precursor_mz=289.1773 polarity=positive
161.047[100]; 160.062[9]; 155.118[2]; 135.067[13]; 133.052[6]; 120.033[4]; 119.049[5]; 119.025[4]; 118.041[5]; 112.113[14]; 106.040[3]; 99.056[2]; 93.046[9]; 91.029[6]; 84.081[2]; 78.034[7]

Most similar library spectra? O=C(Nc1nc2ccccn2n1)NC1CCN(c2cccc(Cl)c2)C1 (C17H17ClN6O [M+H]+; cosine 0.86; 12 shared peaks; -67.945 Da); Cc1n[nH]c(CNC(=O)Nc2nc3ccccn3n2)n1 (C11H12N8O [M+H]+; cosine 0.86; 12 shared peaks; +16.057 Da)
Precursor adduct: [M+H]+
Neutral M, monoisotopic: 288.1699
Formula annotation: C14H20N6O
Annotated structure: O=C(NCCN1CCCCC1)Nc1nc2ccccn2n1
Instrument: Bruker timsTOF Pro 2
Energy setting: 60 eV
CCS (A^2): 168.9
